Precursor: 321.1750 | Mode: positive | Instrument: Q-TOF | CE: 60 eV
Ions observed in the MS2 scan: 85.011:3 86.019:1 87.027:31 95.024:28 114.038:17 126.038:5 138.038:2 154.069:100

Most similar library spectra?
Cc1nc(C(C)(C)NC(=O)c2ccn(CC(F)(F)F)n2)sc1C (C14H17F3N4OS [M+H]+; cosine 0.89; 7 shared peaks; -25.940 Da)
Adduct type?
[M+H]+
Best-fit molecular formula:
C16H24N4OS
Fragment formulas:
154.069 C8H12NS+, 114.038 C5H8NS+, 95.024 C4H3N2O+
Structure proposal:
Cc1nc(C(C)(C)NC(=O)c2cnn(C(C)(C)C)c2)sc1C
Compound:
1-tert-butyl-N-[2-(4,5-dimethyl-1,3-thiazol-2-yl)propan-2-yl]-1H-pyrazole-4-carboxamide
